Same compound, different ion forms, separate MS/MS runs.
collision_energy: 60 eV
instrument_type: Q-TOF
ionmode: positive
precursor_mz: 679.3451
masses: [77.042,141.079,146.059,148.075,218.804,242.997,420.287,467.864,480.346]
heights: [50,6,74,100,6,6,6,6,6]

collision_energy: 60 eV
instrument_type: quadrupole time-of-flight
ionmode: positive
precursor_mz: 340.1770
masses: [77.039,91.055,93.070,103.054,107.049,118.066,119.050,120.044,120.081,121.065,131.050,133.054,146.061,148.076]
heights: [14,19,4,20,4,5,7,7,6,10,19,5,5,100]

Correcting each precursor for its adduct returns 339.1689 from 679.3451 as [2M+H]+, 339.1697 from 340.1770 as [M+H]+.
FORMULA: C18H21N5O2
FRAGMENTS: from the [2M+H]+ precursor, 148.075 C9H10NO+; 146.059 C9H8NO+
SMILES: c12ccccc1OCCNC2C(=O)N1CCN(c2cnccn2)CC1
